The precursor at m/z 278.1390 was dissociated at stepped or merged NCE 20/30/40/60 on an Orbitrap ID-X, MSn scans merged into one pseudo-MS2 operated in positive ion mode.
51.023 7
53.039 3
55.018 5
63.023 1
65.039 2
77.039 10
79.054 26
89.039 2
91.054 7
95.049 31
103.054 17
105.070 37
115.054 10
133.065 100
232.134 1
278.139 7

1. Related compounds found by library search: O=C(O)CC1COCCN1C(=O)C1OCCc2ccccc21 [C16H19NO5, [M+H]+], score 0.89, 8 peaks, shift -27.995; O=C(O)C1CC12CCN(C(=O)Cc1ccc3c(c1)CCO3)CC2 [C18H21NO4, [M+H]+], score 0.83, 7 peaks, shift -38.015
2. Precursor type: [M+H]+
3. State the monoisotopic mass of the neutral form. 277.1314
4. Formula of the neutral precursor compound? C15H19NO4
5. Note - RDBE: 7
6. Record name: 1-(2-ethylbenzoyl)-3-methoxypyrrolidine-3-carboxylic acid
7. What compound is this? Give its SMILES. CCc1ccccc1C(=O)N1CCC(OC)(C(=O)O)C1
